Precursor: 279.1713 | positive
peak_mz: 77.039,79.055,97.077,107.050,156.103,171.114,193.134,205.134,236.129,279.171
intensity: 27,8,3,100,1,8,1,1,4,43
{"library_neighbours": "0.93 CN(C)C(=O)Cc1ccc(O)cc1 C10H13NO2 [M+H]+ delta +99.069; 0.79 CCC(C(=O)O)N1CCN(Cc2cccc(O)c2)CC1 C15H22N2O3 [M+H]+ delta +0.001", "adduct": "[M+H]+", "formula": "C15H22N2O3", "diagnostic_ions": "77.039 = phenyl", "smiles": "CCOCC(=O)N1CCN(Cc2cccc(O)c2)CC1", "instrument": "Bruker timsTOF Pro 2", "collision_energy": "20/40/60 eV combined"}
